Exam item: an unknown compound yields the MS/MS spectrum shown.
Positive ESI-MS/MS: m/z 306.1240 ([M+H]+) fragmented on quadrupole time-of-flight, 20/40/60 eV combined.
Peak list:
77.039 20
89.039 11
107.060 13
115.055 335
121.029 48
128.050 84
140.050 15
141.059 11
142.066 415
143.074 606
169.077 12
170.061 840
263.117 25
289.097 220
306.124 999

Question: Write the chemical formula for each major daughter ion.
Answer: 289.097 C18H13N2O2+, 170.061 C11H8NO+, 143.074 C10H9N+, 142.066 C10H8N+, 128.050 C9H6N+
Question: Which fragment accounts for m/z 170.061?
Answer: C11H8NO+
Question: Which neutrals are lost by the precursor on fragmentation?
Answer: H3N (ammonia) to 289.097
Question: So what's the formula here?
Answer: C18H15N3O2
Question: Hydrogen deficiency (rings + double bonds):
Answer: 13
Question: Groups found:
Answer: amide; benzene ring; pyridine
Question: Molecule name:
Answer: N-(4-carbamoylphenyl)-2-methylquinoline-6-carboxamide
Question: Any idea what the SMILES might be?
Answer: Cc1ccc2cc(C(=O)Nc3ccc(C(N)=O)cc3)ccc2n1
